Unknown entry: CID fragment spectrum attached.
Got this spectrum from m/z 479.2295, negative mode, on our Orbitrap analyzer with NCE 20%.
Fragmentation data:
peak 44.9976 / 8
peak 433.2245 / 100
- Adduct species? [M+HCOO]-
- neutral_monoisotopic_mass: 434.2318
- Annotate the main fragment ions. 433.2245 C25H29N4O3-
- Give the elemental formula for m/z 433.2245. C25H29N4O3-
- Molecular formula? C25H30N4O3
- State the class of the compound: Organic acids and derivatives / Carboxylic acids and derivatives
- What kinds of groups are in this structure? amide; lactam; methoxy; tertiary amine; benzene ring; piperidine
- Structure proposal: N1C(=O)C(c2ccc(C)c(C)c2)=NC12CCN(CC(=O)NCc1cccc(OC)c1)CC2
